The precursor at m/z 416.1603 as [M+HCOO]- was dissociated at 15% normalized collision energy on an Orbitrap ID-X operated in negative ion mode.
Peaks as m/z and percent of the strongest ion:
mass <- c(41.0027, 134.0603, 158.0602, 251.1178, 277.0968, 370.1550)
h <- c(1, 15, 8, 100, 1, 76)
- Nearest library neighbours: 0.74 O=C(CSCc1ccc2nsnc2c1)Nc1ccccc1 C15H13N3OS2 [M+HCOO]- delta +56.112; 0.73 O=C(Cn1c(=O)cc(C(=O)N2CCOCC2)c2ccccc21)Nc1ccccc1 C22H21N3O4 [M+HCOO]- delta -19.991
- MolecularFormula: C23H21N3O2
- Losses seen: CH2O2 (formic acid from the adduct) to 370.1550
- SMILES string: CC1(CC(=O)Nc2ccccc2)Nc2ccccc2C(=O)N1c1ccccc1
